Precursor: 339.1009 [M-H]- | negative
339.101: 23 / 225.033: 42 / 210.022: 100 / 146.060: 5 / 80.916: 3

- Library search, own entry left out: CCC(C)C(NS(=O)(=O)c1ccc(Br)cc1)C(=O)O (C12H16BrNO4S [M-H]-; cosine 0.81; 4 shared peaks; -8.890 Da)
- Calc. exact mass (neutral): 340.1093
- What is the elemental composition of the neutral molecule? C15H20N2O5S
- Inferred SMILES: CCCCC(NS(=O)(=O)c1ccc2c(c1)CCC(=O)N2)C(=O)O
- Instrument: Orbitrap ID-X
- Energy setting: NCE 30%
